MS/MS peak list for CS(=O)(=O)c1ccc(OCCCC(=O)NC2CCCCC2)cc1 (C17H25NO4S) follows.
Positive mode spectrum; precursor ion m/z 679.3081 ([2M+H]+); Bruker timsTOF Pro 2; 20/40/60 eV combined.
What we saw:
86.0606=6 (C4H8NO+)
100.1127=4 (C6H14N+)
168.1389=14 (C10H18NO+)
241.0537=11 (C11H13O4S+)
258.0805=5 (C11H16NO4S+)
340.1591=100 (C17H26NO4S+)
